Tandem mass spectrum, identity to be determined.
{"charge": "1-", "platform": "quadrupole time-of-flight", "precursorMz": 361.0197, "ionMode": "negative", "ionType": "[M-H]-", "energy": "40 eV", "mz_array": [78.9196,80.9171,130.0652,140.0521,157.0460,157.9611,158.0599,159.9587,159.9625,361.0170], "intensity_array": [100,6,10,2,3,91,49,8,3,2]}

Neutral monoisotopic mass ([M-H]-): 361.0197 + 1.0073 = 362.0270 Da
The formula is C16H15BrN2O3 (+1.0 ppm, RDBE 10).
Which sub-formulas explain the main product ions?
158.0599 C10H8NO-, loss of C6H6BrNO2
157.9611 C5H5BrN-, loss of C11H9NO3
130.0652 C9H8N-, loss of C7H6BrNO3
78.9196 Br-, loss of C16H14N2O3; bromide
Interpreted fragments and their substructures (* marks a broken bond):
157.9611 *c1cc(Br)cn1C
130.0652 *C1Cc2ccccc2CN1*
Identified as Cn1cc(Br)cc1C(=O)N1Cc2ccccc2CC1C(=O)O (molecular formula C16H15BrN2O3).
